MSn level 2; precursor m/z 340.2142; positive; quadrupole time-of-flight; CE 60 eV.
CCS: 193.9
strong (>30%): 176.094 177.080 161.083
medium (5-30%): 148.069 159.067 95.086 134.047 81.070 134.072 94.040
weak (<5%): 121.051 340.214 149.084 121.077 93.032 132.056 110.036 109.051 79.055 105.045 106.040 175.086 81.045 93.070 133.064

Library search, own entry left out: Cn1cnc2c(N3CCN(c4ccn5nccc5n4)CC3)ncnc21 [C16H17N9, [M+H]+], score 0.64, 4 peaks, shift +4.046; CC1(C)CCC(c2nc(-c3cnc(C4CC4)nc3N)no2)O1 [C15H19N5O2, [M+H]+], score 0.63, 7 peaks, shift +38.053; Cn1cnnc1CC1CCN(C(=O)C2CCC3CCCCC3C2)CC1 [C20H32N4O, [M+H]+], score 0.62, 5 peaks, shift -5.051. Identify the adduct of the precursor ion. [M+H]+. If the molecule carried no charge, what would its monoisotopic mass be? 339.2059. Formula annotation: C19H25N5O. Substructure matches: pyrimidine. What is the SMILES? Nc1nc(C2CC2)ncc1-c1noc(C2CCC3CCCCC3C2)n1.
